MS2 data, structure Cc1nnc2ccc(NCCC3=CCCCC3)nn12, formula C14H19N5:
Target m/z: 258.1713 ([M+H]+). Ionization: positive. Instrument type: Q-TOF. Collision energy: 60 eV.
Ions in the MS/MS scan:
66.0350	2	C4H4N+
67.0306	3
67.0552	3	C5H7+
77.0394	3	C6H5+
79.0299	3
79.0554	5	C6H7+
81.0708	3	C6H9+
91.0548	3	C7H7+
93.0453	5
94.0409	8
95.0483	9
105.0453	3
106.0533	4
108.0564	6
133.0519	3	C6H5N4+
134.0596	14	C6H6N4+
135.0673	100	C6H7N4+
150.0780	3	C6H8N5+
162.0783	22	C7H8N5+
